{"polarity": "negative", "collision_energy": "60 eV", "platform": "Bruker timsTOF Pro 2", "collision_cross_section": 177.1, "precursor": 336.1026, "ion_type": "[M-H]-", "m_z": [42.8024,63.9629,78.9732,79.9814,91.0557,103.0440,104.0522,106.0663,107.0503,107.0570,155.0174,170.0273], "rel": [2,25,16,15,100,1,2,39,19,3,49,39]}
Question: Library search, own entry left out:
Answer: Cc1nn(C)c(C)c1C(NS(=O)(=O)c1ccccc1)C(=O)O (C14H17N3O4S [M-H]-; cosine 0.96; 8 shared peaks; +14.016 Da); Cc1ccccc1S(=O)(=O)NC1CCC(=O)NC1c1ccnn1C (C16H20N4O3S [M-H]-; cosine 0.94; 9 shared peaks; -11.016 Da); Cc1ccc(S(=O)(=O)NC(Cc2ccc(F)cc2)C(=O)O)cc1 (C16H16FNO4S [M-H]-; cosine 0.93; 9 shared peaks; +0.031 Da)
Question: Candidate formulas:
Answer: C15H19N3O4S (+0.7 ppm), C17H20ClNO4 (+5.3 ppm), C18H21ClFNS (+9.3 ppm); 67 CHNOPSFCl formulas within 10 ppm
Question: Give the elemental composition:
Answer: C15H19N3O4S
Question: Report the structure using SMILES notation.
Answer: Cc1ccc(S(=O)(=O)NC(C(=O)O)c2c(C)nn(C)c2C)cc1
Question: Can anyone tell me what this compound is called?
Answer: 2-(4-methylbenzenesulfonamido)-2-(1,3,5-trimethyl-1H-pyrazol-4-yl)acetic acid
